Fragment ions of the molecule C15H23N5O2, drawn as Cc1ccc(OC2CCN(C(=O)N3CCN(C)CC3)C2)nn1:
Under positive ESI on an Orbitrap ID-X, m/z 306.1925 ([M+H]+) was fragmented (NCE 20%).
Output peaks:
306.1930 26
196.1443 999
127.0863 171
101.1071 70
